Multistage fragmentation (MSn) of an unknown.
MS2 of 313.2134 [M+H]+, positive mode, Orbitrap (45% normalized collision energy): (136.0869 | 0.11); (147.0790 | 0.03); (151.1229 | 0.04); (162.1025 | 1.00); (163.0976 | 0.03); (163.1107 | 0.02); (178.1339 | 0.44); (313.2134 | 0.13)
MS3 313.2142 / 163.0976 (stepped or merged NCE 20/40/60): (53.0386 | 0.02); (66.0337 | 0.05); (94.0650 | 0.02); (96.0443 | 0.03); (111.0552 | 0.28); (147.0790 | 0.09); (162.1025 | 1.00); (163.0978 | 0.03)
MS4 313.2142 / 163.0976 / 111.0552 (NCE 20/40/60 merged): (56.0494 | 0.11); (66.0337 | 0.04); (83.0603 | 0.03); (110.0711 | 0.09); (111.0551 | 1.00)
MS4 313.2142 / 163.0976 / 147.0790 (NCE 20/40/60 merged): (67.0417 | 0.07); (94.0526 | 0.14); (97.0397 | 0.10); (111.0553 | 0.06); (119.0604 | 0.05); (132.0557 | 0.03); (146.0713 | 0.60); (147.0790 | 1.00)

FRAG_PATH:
C17H25N6+, minus C9H14N2 gives C8H11N4+, minus H2N gives C8H9N3+
formula: C17H24N6
smiles: Cc1cnc(N2CCN(c3cc(C)nc(C(C)C)n3)CC2)nc1
